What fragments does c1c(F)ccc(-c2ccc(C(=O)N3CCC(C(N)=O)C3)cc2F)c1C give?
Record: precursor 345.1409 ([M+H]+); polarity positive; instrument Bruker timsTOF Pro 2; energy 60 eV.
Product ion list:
#ProductMz | Int.
170.0530 | 0.043
182.0531 | 0.024
183.0613 | 1.000
188.0440 | 0.597
201.0516 | 0.225
203.0667 | 0.072
231.0634 | 0.071
CCS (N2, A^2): 183.9
